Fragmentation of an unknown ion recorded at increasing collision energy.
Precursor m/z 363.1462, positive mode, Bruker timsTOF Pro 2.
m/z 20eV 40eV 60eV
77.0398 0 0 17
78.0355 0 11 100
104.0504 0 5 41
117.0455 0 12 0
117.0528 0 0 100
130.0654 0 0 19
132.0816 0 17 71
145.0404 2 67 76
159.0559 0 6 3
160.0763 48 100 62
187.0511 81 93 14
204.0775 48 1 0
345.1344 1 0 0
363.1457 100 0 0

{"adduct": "[M+H]+", "formula": "C20H18N4O3", "smiles": "Cc1onc(-c2ccccn2)c1C(=O)NC1CC(=O)N(c2ccccc2)C1"}
